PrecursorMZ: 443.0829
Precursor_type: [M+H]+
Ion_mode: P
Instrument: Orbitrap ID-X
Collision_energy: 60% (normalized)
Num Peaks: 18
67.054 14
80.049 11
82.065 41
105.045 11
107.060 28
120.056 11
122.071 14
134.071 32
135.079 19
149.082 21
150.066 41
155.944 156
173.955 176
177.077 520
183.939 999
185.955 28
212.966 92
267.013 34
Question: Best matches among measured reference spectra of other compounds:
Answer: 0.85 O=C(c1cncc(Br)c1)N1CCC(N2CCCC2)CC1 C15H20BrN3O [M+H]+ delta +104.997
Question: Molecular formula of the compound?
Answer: C19H19BrN6O2
Question: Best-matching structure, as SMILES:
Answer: Cn1cc(-c2cnc(OC3CCN(C(=O)c4cncc(Br)c4)CC3)nc2)cn1
